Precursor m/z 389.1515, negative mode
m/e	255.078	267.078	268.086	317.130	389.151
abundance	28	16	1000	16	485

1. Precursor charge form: [M-H]-
2. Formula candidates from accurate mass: C23H22N2O4 (+2.1 ppm), C16H32Cl2O6 (+3.0 ppm), C21H19FN6O (-4.3 ppm), C18H22F4N2O3 (+5.4 ppm), C20H26N2O4S (-6.5 ppm); 122 CHNOPSFCl formulas within 10 ppm
3. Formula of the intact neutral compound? C23H22N2O4
4. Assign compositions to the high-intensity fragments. 268.086 C15H12N2O3-
5. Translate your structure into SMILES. Cc1ccc(OCc2ccc(C(=O)N3CCC(=O)Nc4ccccc43)o2)c(C)c1
6. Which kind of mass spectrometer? Bruker timsTOF Pro 2
7. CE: 20 eV
8. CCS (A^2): 190.8
